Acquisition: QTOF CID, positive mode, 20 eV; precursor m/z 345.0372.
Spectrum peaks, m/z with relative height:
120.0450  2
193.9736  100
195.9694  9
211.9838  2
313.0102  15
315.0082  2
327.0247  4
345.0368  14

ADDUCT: [M+H]+
NEUTRAL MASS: 344.0289
CANDIDATE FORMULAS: C16H12N2O3S2 (+2.9 ppm), C10H12ClF3N4O2S (-6.5 ppm), C12H16Cl2F2N2OS (-8.5 ppm); 142 CHNOPSFCl formulas within 10 ppm
FORMULA: C16H12N2O3S2
FRAGMENTS: 327.0247 C16H11N2O2S2+; 313.0102 C15H9N2O2S2+; 193.9736 C8H4NOS2+
RDBE: 12
NAME: methyl 3-[2-(thiophen-2-yl)-1,3-thiazole-4-amido]benzoate
SMILES: COC(=O)c1cccc(NC(=O)c2csc(-c3cccs3)n2)c1
